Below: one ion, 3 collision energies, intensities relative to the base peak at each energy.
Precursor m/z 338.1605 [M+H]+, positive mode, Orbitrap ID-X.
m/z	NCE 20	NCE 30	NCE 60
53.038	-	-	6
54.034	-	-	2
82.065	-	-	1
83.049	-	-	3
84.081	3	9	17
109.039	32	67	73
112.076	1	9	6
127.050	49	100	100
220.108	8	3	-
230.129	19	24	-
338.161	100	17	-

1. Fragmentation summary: 230.129 C13H16N3O+, 109.039 C5H5N2O+, 84.081 C5H10N+
2. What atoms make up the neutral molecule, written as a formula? C18H19N5O2
3. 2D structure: c1(-c2ccccc2)noc(C2CN(C(=O)c3cc(C)[nH]n3)CC2C)n1
